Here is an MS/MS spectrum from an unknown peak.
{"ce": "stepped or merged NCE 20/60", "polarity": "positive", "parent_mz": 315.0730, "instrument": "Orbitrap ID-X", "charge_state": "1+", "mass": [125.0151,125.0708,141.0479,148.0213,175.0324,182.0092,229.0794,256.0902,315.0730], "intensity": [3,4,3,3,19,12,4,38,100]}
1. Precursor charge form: [M+H]+
2. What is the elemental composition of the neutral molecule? C15H14N4S2
3. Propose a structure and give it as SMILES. Cc1cc(C)nc(Sc2ncnc3sc4c(c23)CCC4)n1
4. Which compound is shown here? 4-[(4,6-dimethyl-2-pyrimidinyl)sulfanyl]-6,7-dihydro-5H-cyclopenta[4,5]thieno[2,3-d]pyrimidine
